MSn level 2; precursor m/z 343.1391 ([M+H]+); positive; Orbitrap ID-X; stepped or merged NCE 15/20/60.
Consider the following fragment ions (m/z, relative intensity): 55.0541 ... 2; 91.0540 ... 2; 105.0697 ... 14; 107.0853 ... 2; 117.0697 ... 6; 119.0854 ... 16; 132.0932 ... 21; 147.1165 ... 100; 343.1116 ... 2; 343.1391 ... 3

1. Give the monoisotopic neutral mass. 342.1314
2. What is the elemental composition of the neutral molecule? C18H19FN4S
3. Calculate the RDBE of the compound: 11
4. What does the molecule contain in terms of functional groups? thioether, benzene ring, aryl fluoride
5. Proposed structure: CC(C)(C)c1ccc(CSc2nnnn2-c2ccccc2F)cc1
